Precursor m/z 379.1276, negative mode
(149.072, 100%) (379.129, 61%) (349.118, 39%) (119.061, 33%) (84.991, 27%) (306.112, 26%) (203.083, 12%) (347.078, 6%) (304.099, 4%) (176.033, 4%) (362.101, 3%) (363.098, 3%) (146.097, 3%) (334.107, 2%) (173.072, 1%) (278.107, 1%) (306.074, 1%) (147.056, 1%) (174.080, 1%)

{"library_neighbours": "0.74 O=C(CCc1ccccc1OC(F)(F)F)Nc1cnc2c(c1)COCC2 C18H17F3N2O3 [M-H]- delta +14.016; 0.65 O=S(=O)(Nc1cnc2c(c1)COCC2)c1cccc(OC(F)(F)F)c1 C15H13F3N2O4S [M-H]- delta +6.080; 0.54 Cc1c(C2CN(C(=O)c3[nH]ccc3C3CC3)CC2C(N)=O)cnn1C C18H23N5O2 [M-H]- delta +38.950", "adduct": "[M-H]-", "neutral_mass": "380.1348", "candidate_formulas": "C19H19F3N2O3 (+0.3 ppm), C9H26ClFN8OS2 (+1.4 ppm), C12H25ClF3N4O2P (-1.8 ppm); 126 CHNOPSFCl formulas within 10 ppm", "formula": "C19H19F3N2O3", "fragments": "349.118 C18H16F3N2O2-; 347.078 C18H12F3NO3-; 203.083 C11H11N2O2-; 149.072 C8H9N2O-; 119.061 C7H7N2-; 84.991 CF3O-", "smiles": "CC(Cc1ccc(OC(F)(F)F)cc1)C(=O)Nc1cnc2c(c1)COCC2", "instrument": "Bruker timsTOF Pro 2", "collision_energy": "40 eV", "ccs": "193.0"}
